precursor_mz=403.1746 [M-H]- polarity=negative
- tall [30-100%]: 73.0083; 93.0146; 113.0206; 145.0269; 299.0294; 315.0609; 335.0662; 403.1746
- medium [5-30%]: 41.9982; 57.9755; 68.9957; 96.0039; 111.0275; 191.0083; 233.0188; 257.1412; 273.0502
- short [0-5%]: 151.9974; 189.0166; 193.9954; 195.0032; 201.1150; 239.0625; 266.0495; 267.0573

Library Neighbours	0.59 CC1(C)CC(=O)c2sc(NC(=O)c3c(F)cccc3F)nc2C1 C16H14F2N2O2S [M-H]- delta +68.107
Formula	C21H23F3N4O
Diagnostic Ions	41.9982 = cyanate
Groups	amide; benzene ring; piperidine; trifluoromethyl
Smiles	O=C(NC1CCN(c2cc3c(nn2)CCCC3)CC1)c1cccc(C(F)(F)F)c1
Instrument	Orbitrap ID-X, MSn scans merged into one pseudo-MS2
Collision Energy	stepped or merged NCE 20/40/45/60
